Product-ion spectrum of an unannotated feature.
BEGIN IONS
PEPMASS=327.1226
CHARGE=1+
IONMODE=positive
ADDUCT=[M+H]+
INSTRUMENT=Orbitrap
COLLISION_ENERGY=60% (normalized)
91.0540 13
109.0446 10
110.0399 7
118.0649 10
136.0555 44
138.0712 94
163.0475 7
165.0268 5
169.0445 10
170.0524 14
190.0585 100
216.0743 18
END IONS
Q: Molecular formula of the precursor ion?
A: C15H15F4N4+
Q: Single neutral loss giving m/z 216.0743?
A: C6H6FN
Q: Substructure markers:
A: 109.0446 = fluorobenzyl
Q: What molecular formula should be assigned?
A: C15H14F4N4
Q: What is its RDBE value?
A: 9
Q: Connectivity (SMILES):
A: Fc1ccc(N2CCN(c3nccc(C(F)(F)F)n3)CC2)cc1
